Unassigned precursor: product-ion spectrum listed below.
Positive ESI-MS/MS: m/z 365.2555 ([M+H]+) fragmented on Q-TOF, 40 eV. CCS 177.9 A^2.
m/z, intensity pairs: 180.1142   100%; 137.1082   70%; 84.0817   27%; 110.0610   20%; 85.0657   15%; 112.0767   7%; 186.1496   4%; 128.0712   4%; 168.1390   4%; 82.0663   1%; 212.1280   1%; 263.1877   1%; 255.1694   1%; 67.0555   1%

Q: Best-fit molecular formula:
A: C19H32N4O3
Q: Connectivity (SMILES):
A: Cc1nn(C)c(C)c1CCNC(=O)N1CCC(OCC2CCCO2)CC1
